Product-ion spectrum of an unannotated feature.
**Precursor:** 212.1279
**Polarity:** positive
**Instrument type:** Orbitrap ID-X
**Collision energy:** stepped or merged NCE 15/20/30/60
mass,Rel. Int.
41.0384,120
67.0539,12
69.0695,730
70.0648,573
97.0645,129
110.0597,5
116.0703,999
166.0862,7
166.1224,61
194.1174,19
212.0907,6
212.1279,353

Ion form [M+H]+; neutral M computed as 212.1279 - 1.0073 = 211.1206.
Candidates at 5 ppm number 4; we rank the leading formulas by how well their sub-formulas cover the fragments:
C11H17NO3 -1.0 ppm, 100%
C5H18N5O2P +3.8 ppm, 92%
C9H19F2NS 0.0 ppm, 54%
C6H18ClN5O +3.0 ppm, 0%
Selected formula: C11H17NO3 (error -1.0 ppm, RDBE 4).
So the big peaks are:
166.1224 C10H16NO+, loss of formic acid (or H2O + CO) (CH2O2)
116.0703 C5H10NO2+, loss of C6H8O
97.0645 C6H9O+, loss of C5H9NO2
70.0648 C4H8N+, loss of C7H10O3; pyrrolinium (proline/pyrrolidine immonium)
69.0695 C5H9+, loss of C6H9NO3
41.0384 C3H5+, loss of C8H13NO3
Structural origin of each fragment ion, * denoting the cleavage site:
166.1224 *C1CCCN1C(=O)C1CCCC1
116.0703 *N1CCCC1C(=O)O
97.0645 *C(=O)C1CCCC1
70.0648 *C1CCCN1*
It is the C11H17NO3 compound drawn as O=C(O)C1CCCN1C(=O)C1CCCC1.
